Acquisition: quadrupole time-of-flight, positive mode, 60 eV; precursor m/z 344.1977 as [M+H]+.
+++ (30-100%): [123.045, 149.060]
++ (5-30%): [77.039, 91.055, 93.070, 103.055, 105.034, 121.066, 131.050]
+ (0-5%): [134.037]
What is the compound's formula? C19H25N3O3. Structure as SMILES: CCn1nccc1C1OCCC1CNCc1ccc2c(c1)OCCO2.
